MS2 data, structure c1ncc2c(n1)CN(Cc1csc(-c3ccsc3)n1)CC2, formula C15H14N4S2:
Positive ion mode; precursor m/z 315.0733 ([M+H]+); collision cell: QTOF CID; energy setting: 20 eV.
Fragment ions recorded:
315.0740 53
182.0099 49
179.9944 100
135.0798 45
134.0719 19
